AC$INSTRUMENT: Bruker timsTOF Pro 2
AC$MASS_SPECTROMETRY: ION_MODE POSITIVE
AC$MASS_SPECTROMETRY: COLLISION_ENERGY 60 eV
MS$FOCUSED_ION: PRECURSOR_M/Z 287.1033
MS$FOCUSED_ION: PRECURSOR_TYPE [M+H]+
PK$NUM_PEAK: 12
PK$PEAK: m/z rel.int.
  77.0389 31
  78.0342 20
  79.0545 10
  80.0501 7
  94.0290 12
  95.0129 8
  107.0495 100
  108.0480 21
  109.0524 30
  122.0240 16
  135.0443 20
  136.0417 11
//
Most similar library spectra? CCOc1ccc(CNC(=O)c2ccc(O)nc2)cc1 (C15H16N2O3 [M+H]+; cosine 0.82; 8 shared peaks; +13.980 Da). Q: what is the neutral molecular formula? C15H14N2O4. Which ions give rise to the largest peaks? 135.0443 C8H7O2+, 109.0524 C6H7NO+, 107.0495 C7H7O+, 78.0342 C5H4N+, 77.0389 C6H5+. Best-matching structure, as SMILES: c1(OC)ccc(C(=O)NCc2ccc(C(=O)O)cc2)cn1.
